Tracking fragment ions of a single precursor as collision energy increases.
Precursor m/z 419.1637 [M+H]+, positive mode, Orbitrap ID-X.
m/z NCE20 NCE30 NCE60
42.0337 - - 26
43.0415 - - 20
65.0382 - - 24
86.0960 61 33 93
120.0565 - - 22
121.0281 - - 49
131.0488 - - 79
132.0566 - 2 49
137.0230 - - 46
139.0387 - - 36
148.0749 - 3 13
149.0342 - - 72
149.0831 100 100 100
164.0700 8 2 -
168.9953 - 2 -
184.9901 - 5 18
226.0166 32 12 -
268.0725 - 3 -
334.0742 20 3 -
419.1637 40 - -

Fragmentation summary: 334.0742 C16H16NO5S+, 226.0166 C9H8NO4S+, 184.9901 C7H5O4S+, 149.0831 C9H11NO+, 148.0749 C9H10NO+, 132.0566 C9H8O+, 131.0488 C9H7O+, 121.0281 C7H5O2+
Elemental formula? C21H26N2O5S
What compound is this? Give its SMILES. c1c(S(=O)(=O)NCC(c2ccccc2OC)N2CCCCC2)ccc2c1OCO2
